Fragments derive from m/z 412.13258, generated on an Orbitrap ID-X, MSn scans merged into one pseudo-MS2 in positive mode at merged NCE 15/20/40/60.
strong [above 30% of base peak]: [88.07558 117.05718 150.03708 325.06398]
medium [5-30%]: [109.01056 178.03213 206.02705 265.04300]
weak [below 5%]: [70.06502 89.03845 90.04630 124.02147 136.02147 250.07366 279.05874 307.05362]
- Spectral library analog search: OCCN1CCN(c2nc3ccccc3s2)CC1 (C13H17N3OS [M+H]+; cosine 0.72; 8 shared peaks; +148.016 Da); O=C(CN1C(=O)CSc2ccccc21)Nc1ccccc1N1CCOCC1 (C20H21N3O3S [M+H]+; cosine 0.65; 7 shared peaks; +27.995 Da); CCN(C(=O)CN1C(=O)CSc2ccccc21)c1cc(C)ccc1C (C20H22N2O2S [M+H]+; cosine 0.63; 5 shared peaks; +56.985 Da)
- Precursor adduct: [M+H]+
- Formula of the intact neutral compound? C21H21N3O4S
- Major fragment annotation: 325.06398 C17H13N2O3S+; 206.02705 C10H8NO2S+; 150.03708 C8H8NS+; 117.05718 C8H7N+; 88.07558 C4H10NO+
- SMILES: O=C(CN1C(=O)CSc2ccccc21)Nc1ccccc1C(=O)N1CCOCC1
